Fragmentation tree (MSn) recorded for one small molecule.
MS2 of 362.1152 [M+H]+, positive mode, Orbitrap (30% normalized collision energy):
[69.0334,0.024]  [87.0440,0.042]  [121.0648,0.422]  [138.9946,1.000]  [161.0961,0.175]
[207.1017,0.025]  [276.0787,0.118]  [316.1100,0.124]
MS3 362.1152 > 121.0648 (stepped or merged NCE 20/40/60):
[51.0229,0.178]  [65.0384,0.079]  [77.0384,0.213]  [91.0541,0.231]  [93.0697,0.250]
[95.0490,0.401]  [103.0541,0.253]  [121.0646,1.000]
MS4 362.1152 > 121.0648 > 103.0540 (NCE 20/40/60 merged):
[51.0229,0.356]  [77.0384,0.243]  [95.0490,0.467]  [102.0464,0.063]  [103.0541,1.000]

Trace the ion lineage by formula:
C19H21ClNO4+ -(C11H12ClNO3)-> C8H9O+ -(H2O)-> C8H7+
1. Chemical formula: C19H20ClNO4
2. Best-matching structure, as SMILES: CC(C)(Oc1ccc(CCNC(=O)c2ccc(Cl)cc2)cc1)C(=O)O
3. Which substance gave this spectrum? bezafibrate
